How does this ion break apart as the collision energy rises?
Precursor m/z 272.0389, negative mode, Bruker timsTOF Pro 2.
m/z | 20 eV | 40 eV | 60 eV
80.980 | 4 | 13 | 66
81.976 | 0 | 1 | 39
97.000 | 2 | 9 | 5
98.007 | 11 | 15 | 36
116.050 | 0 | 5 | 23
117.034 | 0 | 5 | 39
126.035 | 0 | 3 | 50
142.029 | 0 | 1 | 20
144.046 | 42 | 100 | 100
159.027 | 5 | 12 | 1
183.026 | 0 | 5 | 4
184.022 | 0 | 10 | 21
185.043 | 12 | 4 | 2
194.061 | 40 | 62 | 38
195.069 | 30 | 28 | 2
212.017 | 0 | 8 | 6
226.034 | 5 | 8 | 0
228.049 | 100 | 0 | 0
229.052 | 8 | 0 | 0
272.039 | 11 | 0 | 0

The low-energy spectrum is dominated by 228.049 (C13H10NOS-), the high-energy spectrum by 144.046 (C9H6NO-).
1. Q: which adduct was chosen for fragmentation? [M-H]-
2. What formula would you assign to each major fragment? 228.049 C13H10NOS-, 184.022 C11H6NS-, 144.046 C9H6NO-, 126.035 C9H4N-, 117.034 C8H5O-, 116.050 C8H6N-, 98.007 C4H4NS-, 80.980 C4HS-
3. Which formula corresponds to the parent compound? C14H11NO3S
4. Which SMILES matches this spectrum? O=C(O)c1csc(NC(=O)C2Cc3ccccc32)c1
